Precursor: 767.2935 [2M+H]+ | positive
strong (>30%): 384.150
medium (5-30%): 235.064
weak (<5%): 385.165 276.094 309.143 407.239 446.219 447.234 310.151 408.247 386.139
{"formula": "C19H21N5O2S", "groups": "amide, methoxy, secondary amine, benzene ring, piperazine, pyrazole, thiazole", "name": "2-(2-methoxyphenyl)-1-[2-(1-methyl-1H-pyrazol-4-yl)-1,3-thiazole-5-carbonyl]piperazine", "smiles": "COc1ccccc1C1CNCCN1C(=O)c1cnc(-c2cnn(C)c2)s1", "instrument": "Bruker timsTOF Pro 2", "collision_energy": "40 eV", "ccs": "266.6"}
